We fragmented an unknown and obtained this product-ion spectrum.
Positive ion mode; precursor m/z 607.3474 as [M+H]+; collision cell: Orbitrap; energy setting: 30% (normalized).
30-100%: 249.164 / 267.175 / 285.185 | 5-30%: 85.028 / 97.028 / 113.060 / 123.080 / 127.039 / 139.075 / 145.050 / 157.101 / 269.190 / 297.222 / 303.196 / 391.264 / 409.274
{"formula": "C33H50O10", "name": "(1beta,3beta,9xi,11alpha,14xi)-1,3,11-Trihydroxyfurosta-5,20(22),25-trien-27-yl beta-D-glucopyranoside", "smiles": "C=C(CCC1=C(C)C2C(CC3C4CC=C5CC(O)CC(O)C5(C)C4C(O)CC32C)O1)COC1OC(CO)C(O)C(O)C1O", "reported_from": "Helleborus orientalis"}
